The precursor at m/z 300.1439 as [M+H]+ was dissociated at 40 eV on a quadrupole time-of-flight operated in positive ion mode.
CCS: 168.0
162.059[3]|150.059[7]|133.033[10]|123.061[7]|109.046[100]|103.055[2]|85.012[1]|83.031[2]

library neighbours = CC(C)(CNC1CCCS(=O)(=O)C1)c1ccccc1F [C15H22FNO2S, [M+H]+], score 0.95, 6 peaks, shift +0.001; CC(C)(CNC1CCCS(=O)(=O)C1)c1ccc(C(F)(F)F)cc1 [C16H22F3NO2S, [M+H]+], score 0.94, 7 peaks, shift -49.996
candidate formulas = C8H22N5O5P (+2.6 ppm), C13H16F3N5 (+2.8 ppm), C15H22FNO2S (+3.7 ppm), C10H20F3N5S (-8.5 ppm); 24 CHNOPSFCl formulas within 10 ppm
formula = C15H22FNO2S
precursor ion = C15H23FNO2S+
fragments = 150.059 C5H12NO2S+, 133.033 C5H9O2S+, 123.061 C8H8F+, 109.046 C7H6F+
name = 3-{[2-(3-fluorophenyl)-2-methylpropyl]amino}-1lambda6-thiane-1,1-dione
smiles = CC(C)(CNC1CCCS(=O)(=O)C1)c1cccc(F)c1
